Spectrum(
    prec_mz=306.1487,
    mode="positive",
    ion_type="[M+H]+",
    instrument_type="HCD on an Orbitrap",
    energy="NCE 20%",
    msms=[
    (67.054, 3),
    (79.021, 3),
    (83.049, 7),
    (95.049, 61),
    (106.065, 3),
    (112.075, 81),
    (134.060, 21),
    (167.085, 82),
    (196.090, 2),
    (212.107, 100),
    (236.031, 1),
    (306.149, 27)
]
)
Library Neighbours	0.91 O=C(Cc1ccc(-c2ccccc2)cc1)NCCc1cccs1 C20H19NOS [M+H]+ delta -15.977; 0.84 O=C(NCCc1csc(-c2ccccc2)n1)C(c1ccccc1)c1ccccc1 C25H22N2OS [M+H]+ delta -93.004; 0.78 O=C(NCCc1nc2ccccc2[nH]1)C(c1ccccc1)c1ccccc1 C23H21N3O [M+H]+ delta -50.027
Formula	C20H19NO2
Fragments	212.107 C14H14NO+, 167.085 C13H11+, 134.060 C8H8NO+, 112.075 C6H10NO+, 95.049 C6H7O+
Smiles	O=C(NCCc1ccoc1)C(c1ccccc1)c1ccccc1
